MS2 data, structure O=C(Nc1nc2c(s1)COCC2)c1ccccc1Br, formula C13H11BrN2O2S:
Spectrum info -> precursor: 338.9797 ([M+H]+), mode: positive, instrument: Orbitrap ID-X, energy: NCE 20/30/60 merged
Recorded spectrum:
Large (>30%):
182.9438 [C7H4BrO+]; 338.9791 [C13H12BrN2O2S+]
Medium (5-30%):
94.0409; 320.9687 [C13H10BrN2OS+]
Small (<5%):
172.9594
